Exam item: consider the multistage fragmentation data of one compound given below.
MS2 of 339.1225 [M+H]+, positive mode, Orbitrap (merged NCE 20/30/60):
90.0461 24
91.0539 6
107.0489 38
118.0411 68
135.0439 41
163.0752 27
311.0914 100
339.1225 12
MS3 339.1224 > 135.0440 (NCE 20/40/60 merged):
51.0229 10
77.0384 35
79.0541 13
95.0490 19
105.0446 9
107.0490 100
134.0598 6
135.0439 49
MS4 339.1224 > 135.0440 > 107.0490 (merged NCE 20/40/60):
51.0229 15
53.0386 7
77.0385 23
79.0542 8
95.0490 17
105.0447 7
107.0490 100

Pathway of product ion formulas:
C20H19O5+ -(C12H12O3)-> C8H7O2+ -(CO)-> C7H7O+
1. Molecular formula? C20H18O5
2. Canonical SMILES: CCOC(=O)c1ccc(COc2ccc3c(C)cc(=O)oc3c2)cc1
3. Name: ethyl 4-{[(4-methyl-2-oxo-2H-chromen-7-yl)oxy]methyl}benzoate
